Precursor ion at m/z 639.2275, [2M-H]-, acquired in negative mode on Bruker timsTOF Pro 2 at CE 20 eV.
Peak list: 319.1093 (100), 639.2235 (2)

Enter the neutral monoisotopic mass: 320.1172. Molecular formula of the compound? C16H17FN2O4.
